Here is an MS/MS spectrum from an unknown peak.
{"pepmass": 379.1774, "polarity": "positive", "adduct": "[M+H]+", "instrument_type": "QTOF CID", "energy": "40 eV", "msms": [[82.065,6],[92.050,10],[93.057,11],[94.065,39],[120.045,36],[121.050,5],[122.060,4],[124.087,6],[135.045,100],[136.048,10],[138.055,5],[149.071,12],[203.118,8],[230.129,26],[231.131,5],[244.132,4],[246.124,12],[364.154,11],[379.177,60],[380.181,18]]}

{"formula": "C21H22N4O3", "smiles": "COc1ccccc1-c1nc(C2CCN(C(=O)c3ccnc(C)c3)CC2)no1"}
